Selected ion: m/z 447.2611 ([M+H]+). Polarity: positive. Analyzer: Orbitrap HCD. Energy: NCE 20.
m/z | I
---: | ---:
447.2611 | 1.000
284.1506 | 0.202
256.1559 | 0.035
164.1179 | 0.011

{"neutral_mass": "446.2543", "candidate_formulas": "C24H30N8O (-1.0 ppm), C21H42ClF2O3P (+2.3 ppm), C28H37ClF2 (-3.1 ppm); 51 CHNOPSFCl formulas within 5 ppm", "formula": "C24H30N8O", "fragments": "284.1506 C15H18N5O+, 256.1559 C14H18N5+", "smiles": "Cc1cc(C)n(-c2ccnc(N3CCC(C(=O)N4CCN(c5ccccn5)CC4)CC3)n2)n1"}
